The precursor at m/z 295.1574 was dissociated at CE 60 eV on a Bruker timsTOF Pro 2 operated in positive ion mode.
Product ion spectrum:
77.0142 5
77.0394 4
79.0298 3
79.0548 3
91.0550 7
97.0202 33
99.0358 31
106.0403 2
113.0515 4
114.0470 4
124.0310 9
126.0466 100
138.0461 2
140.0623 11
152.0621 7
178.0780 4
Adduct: [M+H]+
Formula: C14H19FN4O2
Name: (2R,5S)-5-[1-(5-fluoropyrimidin-2-yl)piperidin-4-yl]oxolane-2-carboxamide
Smiles: NC(=O)C1CCC(C2CCN(c3ncc(F)cn3)CC2)O1
